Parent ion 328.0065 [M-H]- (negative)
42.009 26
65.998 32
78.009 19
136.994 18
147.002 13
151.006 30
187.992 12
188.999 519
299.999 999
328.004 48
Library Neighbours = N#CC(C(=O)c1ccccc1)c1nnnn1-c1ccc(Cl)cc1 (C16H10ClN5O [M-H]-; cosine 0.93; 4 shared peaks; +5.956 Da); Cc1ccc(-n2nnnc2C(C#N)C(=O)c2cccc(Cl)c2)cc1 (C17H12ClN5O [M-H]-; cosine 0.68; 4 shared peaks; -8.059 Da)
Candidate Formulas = C14H8ClN5OS (-0.1 ppm), C10H11Cl2F2N3O3 (-2.4 ppm), C13H6F3NO6 (-2.9 ppm), C10H9FN5O3PS (-3.0 ppm); 44 CHNOPSFCl formulas within 5 ppm
Formula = C14H8ClN5OS
Smiles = n1nc(-c2cnoc2-c2cccs2)n(-c2ccc(Cl)cc2)n1
Instrument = Orbitrap ID-X, MSn scans merged into one pseudo-MS2
Collision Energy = stepped or merged NCE 15/20/40/60
